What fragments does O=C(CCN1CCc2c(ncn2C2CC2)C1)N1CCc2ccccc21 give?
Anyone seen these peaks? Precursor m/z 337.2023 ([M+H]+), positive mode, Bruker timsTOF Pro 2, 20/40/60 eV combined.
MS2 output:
{94.054; 8 / 118.066; 12 / 120.080; 12 / 128.050; 5 / 132.081; 34 / 135.093; 100 / 146.061; 6 / 147.093; 5 / 174.092; 9 / 176.119; 83 / 203.118; 30 / 337.202; 56}
CCS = 187.8
